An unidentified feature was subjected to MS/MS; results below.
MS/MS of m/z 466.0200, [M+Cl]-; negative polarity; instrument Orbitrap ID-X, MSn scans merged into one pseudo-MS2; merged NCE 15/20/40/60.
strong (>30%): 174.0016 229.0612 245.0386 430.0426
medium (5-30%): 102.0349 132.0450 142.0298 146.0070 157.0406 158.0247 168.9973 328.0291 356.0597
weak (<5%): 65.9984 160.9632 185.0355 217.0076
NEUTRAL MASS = 431.0507
FORMULA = C20H15ClFN3O3S
RDBE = 14
SMILES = CCn1c(SCC(=O)Nc2ccc(F)c(Cl)c2)nc2c(oc3ccccc32)c1=O
